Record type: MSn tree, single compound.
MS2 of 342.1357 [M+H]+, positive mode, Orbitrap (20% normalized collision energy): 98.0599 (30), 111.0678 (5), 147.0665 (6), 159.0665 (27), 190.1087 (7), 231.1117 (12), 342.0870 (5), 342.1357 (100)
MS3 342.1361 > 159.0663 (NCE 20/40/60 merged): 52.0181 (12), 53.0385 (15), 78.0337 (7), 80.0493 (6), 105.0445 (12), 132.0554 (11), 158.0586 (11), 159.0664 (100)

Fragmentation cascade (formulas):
C17H17FN5O2+ -(C9H10FNO2)-> C8H7N4+
formula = C17H16FN5O2
smiles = CN(C(=O)COc1ccc(F)cc1)C1CN(c2nccnc2C#N)C1
